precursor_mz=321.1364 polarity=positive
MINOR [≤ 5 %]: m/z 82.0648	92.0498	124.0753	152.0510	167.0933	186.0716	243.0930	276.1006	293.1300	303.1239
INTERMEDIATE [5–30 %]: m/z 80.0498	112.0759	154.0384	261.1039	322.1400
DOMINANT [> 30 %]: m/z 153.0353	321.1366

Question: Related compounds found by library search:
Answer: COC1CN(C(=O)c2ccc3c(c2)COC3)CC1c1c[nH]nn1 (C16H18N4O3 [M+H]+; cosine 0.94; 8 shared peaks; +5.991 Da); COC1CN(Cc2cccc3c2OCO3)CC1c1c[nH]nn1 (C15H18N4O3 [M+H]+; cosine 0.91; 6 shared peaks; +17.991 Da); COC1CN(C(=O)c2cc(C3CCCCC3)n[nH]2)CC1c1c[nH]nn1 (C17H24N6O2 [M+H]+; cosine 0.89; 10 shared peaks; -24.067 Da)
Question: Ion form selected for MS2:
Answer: [M+H]+
Question: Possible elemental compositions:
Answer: C9H23Cl2FN6O (-1.0 ppm), C15H17FN4O3 (+2.0 ppm), C15H20N4O2S (-4.9 ppm), C14H21FO7 (+6.2 ppm), C15H20ClF3N2 (+7.5 ppm); 49 CHNOPSFCl formulas within 10 ppm
Question: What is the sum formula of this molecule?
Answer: C15H17FN4O3
Question: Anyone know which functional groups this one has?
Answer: amide, alcohol, methoxy, benzene ring, pyrrolidine, aryl fluoride
Question: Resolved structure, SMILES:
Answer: COC1CN(C(=O)c2ccc(CO)c(F)c2)CC1c1c[nH]nn1
Question: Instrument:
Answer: Bruker timsTOF Pro 2
Question: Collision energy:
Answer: 20 eV
Question: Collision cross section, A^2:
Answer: 174.3
